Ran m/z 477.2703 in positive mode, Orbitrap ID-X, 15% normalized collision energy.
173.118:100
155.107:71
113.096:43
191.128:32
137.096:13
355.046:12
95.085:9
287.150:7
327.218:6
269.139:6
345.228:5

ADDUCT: [M+H-H2O]+
FORMULA: C23H42O11
FRAGMENTS: 173.118 C9H17O3+, 155.107 C9H15O2+, 113.096 C7H13O+
CLASS: Carbohydrates and carbohydrate conjugates
SMILES: CCC(C)C(CC(O)CC(=O)O)OC(=O)CC(O)CC(OC1OC(CO)C(O)C1O)C(C)CC
